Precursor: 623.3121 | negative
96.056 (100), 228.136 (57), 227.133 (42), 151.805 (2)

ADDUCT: [2M-H]-
NEUTRAL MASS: 312.1586
FORMULA: C17H20N4O2
FRAGMENTS: 96.056 C4H6N3-
SMILES: Cc1nnc(CN2Cc3ccccc3C(C(=O)O)C2)n1C1CC1
INSTRUMENT: Bruker timsTOF Pro 2
COLLISION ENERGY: 40 eV
CCS: 235.2
